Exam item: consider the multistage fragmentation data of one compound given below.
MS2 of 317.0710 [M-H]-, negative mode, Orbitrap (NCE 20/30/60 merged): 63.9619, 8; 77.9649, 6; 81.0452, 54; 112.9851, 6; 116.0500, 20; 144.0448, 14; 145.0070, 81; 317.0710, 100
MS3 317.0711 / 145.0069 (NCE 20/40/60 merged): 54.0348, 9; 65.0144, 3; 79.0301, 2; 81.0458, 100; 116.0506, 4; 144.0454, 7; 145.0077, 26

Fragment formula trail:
C14H13N4O3S-, minus C10H8N2O gives C4H5N2O2S-
Top-ranked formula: C14H14N4O3S. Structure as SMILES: Cn1cc(S(=O)(=O)NCc2cccnc2-c2ccco2)cn1.
